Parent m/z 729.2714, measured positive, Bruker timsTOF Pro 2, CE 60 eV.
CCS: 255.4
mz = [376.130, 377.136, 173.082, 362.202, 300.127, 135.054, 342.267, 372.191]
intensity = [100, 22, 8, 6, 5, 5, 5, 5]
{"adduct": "[2M+Na]+", "formula": "C16H23N3O4S", "smiles": "C(c1ccccc1)C1C(=O)NCCCN1S(=O)(=O)N1CCOCC1"}
